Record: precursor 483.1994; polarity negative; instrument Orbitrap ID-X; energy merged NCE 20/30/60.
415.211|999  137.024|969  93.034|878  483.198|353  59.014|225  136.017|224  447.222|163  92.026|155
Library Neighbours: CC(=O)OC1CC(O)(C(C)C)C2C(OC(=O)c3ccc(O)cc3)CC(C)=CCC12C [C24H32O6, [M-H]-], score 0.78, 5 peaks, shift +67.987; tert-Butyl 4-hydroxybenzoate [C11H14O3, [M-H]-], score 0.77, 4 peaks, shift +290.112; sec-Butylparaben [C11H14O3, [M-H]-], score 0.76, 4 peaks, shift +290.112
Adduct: [M+Cl]-
Formula: C21H36O10
Fragments: 447.222 C21H35O10-, 137.024 C7H5O3-, 136.017 C7H4O3-, 93.034 C6H5O-, 59.014 C2H3O2-
Diagnostic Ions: 59.014 = acetate or sugar cross-ring ion
Rdbe: 4
Class: Prenol lipids / Terpene glycosides
Np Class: Terpenoids > Monoterpenoids > Acyclic monoterpenoids
Smiles: CC(C)=CCCC(C)=CCOC1OC(COC2OCC(O)(CO)C2O)C(O)C(O)C1O
